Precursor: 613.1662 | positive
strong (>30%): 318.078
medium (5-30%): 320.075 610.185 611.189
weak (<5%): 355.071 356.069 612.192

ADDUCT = [2M+Na]+
NEUTRAL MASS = 295.0878
FORMULA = C14H17NO4S
INSTRUMENT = Bruker timsTOF Pro 2
COLLISION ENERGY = 20 eV
CCS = 231.3
